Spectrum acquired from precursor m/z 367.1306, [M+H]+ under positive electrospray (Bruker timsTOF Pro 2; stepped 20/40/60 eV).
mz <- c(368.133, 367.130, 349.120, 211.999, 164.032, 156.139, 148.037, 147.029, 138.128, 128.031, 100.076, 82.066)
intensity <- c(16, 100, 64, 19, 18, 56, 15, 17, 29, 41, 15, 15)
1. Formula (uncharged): C15H21F3N2O3S
2. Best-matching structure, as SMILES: C(F)(F)(F)c1ccc(S(=O)(=O)N2CCC(C(C)(C)C)C(O)C2)cn1
